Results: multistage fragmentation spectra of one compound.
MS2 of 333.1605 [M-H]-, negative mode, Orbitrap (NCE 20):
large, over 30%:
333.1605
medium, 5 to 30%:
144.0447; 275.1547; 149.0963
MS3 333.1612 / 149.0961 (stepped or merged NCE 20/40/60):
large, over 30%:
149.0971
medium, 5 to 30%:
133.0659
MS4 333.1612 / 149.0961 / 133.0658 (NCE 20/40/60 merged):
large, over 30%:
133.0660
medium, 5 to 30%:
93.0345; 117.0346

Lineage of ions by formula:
C21H21N2O2-, minus C11H8N2O gives C10H13O-, minus CH4 gives C9H9O-
Formula	C21H22N2O2
Smiles	CC(C)(C)c1ccc(OCC(=O)Nc2cccc3ncccc23)cc1
